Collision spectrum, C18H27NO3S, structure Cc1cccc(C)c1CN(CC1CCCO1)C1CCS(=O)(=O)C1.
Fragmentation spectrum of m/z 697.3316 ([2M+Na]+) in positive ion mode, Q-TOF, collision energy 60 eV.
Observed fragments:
mz = [119.0860, 170.0185, 258.1825, 360.1610];
height = [45, 20, 15, 100];
ann = ["C9H11+", "", "", "C18H27NNaO3S+"]
CCS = 254.8
